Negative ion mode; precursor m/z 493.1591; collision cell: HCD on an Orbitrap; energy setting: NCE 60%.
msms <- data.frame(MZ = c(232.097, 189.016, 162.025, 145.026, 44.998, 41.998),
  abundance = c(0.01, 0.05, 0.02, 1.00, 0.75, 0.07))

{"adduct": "[M+HCOO]-", "formula": "C23H23F3N2O4", "groups": "amide; benzene ring; piperidine; trifluoromethyl", "name": "N-[(2H-1,3-BENZODIOXOL-5-YL)METHYL]-4-METHYL-1-[2-(TRIFLUOROMETHYL)BENZOYL]PIPERIDINE-4-CARBOXAMIDE", "smiles": "CC1(C(=O)NCc2ccc3c(c2)OCO3)CCN(C(=O)c2ccccc2C(F)(F)F)CC1"}
